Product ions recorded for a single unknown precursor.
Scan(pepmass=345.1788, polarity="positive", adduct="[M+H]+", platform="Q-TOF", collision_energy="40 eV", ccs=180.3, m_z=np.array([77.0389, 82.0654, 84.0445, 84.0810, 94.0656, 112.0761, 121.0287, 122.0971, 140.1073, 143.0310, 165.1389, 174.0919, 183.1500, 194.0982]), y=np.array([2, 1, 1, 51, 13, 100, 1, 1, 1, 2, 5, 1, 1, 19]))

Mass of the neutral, [M+H]+ basis: 345.1788 - 1.0073 = 344.1715 Da
Within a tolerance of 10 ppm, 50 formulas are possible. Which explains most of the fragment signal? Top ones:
C17H23F3N2O2 +1.0 ppm, 100%
C12H21FN8O3 -1.6 ppm, 100%
C15H20N8O2 +1.7 ppm, 100%
C13H25N6O3P -3.1 ppm, 100%
C12H24N8O2S -8.0 ppm, 100%
C17H23F3N2O2 and C15H20N8O2 explain the fragments about equally well. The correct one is C17H23F3N2O2 (+1.0 ppm, RDBE 6).
Product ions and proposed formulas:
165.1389 C10H17N2+, loss of C7H7F3O2
112.0761 C6H10NO+, loss of C11H14F3NO
94.0656 C6H8N+, loss of C11H16F3NO2
84.0810 C5H10N+, loss of C12H14F3NO2; tetrahydropyridinium (piperidine type)
Candidate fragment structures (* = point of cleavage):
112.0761 *C(=O)C1CCNCC1
84.0810 *C1CCNCC1
Result: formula C17H23F3N2O2, SMILES CCC(CNC(=O)C1CCNCC1)Oc1ccccc1C(F)(F)F
